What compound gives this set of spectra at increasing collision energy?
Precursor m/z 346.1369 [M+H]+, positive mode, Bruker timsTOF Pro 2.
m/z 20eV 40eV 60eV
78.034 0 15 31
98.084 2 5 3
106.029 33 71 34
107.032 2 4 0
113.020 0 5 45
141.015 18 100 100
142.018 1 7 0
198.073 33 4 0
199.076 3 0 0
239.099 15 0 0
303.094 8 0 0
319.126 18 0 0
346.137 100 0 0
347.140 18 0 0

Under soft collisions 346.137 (C18H18F2N3O2+) leads; under hard collisions 141.015 (C7H3F2O+) leads.
fragments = 319.126 C17H17F2N2O2+, 239.099 C12H13F2N2O+, 198.073 C10H10F2NO+, 141.015 C7H3F2O+, 113.020 C6H3F2+, 106.029 C6H4NO+, 78.034 C5H4N+
formula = C18H17F2N3O2
smiles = N#Cc1ccc(CN2CCCN(C(=O)c3ccc(F)cc3F)CC2)o1
